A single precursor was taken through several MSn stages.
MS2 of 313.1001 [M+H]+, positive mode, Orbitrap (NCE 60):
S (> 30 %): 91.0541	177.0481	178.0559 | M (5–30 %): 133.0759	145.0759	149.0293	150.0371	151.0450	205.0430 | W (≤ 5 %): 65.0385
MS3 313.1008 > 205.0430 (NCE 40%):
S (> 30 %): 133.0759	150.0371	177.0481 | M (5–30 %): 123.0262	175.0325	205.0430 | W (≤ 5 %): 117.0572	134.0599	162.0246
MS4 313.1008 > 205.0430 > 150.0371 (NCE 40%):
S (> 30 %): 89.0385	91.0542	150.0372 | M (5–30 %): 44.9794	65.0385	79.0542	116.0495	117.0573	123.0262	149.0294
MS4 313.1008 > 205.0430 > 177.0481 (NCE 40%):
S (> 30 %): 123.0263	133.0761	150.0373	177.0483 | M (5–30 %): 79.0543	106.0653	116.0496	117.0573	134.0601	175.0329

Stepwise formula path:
C17H17N2O2S+ -(C7H8O)-> C10H9N2OS+ -(C2HNO)-> C8H8NS+
C17H17N2O2S+ -(C7H8O)-> C10H9N2OS+ -(CO)-> C9H9N2S+
Formula	C17H16N2O2S
Smiles	Cc1cc(C)c2c(N)c(C(=O)OCc3ccccc3)sc2n1
